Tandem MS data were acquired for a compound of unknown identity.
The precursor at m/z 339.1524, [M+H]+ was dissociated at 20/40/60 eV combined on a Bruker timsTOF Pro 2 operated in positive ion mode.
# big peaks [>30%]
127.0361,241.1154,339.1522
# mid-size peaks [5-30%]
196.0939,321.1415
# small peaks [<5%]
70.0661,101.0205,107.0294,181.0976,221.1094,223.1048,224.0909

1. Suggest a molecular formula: C17H20F2N2O3
2. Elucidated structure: O=C(NC1CCCN(Cc2ccc(F)cc2F)C1=O)C1CCOC1
